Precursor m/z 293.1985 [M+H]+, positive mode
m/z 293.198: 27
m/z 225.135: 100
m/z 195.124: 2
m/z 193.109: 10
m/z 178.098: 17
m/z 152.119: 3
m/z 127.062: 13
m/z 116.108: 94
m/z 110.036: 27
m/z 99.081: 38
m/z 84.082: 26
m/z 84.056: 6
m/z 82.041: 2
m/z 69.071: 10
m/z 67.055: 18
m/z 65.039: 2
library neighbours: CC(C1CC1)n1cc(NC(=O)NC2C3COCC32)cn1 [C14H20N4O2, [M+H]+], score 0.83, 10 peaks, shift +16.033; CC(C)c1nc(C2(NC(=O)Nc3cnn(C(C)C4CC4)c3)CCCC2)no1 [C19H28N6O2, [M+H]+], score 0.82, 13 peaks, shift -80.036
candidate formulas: C15H24N4O2 (+4.4 ppm), C15H32OS2 (+6.0 ppm), C10H25ClN8 (+7.4 ppm), C14H28O6 (+9.0 ppm); 12 CHNOPSFCl formulas within 10 ppm
formula: C15H24N4O2
smiles: C1CCC1(COC)NC(=O)Nc1cnn(C(C)C2CC2)c1
instrument: Bruker timsTOF Pro 2
collision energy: stepped 20/40/60 eV
